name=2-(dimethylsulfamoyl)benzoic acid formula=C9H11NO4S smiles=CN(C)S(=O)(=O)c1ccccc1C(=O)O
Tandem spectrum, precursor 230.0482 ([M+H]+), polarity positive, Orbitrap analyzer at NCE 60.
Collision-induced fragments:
>30%: 65.0382 / 95.0487 [C6H7O+] / 105.0331 [C7H5O+]. 5-30%: 44.0493 [C2H6N+] / 46.0649 [C2H8N+] / 51.0227 / 53.0383 / 77.0382 [C6H5+] / 91.0538 / 93.0331 [C6H5O+] / 105.0569 / 111.0436 / 121.0280 [C7H5O2+]. <5%: 168.9951 [C7H5O3S+].
